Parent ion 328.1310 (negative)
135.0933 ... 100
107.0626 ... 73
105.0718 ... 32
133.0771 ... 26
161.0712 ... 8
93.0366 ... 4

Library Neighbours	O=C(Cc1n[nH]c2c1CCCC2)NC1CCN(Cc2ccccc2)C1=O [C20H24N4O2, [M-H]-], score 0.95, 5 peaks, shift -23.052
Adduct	[M-H]-
Formula	C17H19N3O4
Groups	carboxylic acid, amide, furan, pyrazole
Smiles	C1CCc2[nH]nc(CC(=O)N3CCc4occc4C3C(=O)O)c2C1
Name	5-[2-(4,5,6,7-tetrahydro-1H-indazol-3-yl)acetyl]-4H,5H,6H,7H-furo[3,2-c]pyridine-4-carboxylic acid
Instrument	Bruker timsTOF Pro 2
Collision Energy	60 eV
Ccs	180.6
